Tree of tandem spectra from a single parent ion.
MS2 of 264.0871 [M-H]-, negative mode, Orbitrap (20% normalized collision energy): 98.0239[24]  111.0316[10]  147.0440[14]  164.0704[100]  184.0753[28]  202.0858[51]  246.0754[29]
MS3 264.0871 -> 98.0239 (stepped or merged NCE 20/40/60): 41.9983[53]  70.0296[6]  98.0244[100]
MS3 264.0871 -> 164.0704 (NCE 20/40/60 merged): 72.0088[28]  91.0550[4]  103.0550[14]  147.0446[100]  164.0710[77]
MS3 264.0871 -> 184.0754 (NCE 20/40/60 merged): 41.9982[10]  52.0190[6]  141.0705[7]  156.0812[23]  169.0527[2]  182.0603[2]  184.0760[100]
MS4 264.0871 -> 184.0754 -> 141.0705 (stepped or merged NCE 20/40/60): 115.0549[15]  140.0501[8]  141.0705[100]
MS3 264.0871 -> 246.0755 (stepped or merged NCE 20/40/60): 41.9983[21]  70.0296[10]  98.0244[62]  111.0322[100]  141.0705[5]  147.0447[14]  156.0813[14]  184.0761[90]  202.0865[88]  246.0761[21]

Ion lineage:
C13H14NO5- -(C9H10O3)-> C4H4NO2-
C13H14NO5- -(C4H4O3)-> C9H10NO2-
C13H14NO5- -(CH4O4)-> C12H10NO- -(CHNO)-> C11H9-
C13H14NO5- -(H2O)-> C13H12NO4-
{"formula": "C13H15NO5", "name": "Succinic acid L-phenylalanine", "smiles": "O=C(O)CCC(=O)NC(Cc1ccccc1)C(=O)O"}
